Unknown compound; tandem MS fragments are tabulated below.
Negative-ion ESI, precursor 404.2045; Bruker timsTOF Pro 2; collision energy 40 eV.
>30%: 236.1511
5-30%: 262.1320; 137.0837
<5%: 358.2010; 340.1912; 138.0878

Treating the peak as [M+HCOO]- leaves a neutral of 404.2045 - 44.9982 = 359.2063 Da.
37 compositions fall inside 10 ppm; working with C17H25N7O2 (-1.9 ppm; RDBE 9).
Explaining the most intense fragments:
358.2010 C17H24N7O2-, loss of formic acid from the adduct (CH2O2)
262.1320 C12H16N5O2-, loss of C6H10N2O2
236.1511 C11H18N5O-, loss of C7H8N2O3
137.0837 C6H9N4-, loss of C12H17N3O4
Output: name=N-[(3S,4S)-3-{[6-(dimethylamino)pyrimidin-4-yl]amino}oxan-4-yl]-2-(1-methyl-1H-pyrazol-4-yl)acetamide; formula=C17H25N7O2; smiles=CN(C)c1cc(NC2COCCC2NC(=O)Cc2cnn(C)c2)ncn1
Any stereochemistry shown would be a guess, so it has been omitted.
